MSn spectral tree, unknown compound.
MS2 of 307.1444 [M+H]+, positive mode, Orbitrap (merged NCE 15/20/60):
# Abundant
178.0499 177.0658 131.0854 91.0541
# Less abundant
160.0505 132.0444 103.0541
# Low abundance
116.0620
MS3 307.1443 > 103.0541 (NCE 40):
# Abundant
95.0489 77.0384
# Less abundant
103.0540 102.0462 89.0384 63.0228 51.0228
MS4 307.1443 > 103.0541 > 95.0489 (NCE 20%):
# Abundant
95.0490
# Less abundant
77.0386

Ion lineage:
C19H19N2O2+ -(C11H12N2O2)-> C8H7+
1. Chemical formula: C19H18N2O2
2. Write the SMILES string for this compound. Cc1nc2c(C(=O)NC3(c4ccccc4)CCC3)cccc2o1
